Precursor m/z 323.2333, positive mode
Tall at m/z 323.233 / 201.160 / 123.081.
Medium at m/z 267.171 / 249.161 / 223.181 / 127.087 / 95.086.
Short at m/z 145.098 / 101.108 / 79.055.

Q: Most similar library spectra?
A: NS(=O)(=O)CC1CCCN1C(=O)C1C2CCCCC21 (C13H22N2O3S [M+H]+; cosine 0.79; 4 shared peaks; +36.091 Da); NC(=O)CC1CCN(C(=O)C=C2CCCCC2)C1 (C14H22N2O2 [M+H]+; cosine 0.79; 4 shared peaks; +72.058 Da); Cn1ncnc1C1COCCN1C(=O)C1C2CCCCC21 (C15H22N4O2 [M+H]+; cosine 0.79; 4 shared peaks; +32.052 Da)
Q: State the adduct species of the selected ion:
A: [M+H]+
Q: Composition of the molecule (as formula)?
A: C18H30N2O3
Q: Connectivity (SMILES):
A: CC(C)COC(=O)N1CCCN(C(=O)C2C3CCCCC32)CC1
Q: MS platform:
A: Bruker timsTOF Pro 2
Q: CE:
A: 20 eV
Q: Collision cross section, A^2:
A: 176.6
